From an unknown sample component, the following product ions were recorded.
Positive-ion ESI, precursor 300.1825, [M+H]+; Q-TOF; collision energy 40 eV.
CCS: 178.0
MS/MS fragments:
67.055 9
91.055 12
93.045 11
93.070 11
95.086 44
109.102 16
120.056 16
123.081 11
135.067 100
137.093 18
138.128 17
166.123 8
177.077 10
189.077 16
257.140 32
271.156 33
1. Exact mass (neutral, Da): 299.1746
2. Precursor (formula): C16H22N5O+
3. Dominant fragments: 271.156 C15H19N4O+, 257.140 C14H17N4O+, 138.128 C9H16N+, 135.067 C6H7N4+, 95.086 C7H11+
4. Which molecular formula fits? C16H21N5O
5. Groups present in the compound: secondary amine, pyrrolidine, pyrimidine
6. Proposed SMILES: c1(C2CNCC23CCCCC3)nc(-c2ncc(C)cn2)no1
